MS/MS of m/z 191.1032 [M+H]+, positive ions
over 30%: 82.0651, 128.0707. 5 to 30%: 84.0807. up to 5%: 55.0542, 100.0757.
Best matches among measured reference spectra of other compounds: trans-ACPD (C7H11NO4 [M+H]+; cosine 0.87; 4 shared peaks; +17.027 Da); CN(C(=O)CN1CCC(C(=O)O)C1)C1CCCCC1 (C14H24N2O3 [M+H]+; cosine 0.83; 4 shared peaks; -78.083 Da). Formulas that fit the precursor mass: C7H14N2O4 (+3.0 ppm), C8H10N6 (-4.1 ppm). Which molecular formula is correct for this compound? C7H14N2O4. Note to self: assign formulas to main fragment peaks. 128.0707 C6H10NO2+, 84.0807 C5H10N+, 82.0651 C5H8N+. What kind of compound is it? Organic acids and derivatives / Carboxylic acids and derivatives. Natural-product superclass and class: Amino acids and Peptides; Small peptides. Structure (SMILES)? NC(CCCC(N)C(=O)O)C(=O)O. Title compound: 2,6-Diaminopimelic acid. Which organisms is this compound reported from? Escherichia coli, Streptomyces sundarbansensis and others. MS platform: Orbitrap ID-X. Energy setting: NCE 30.
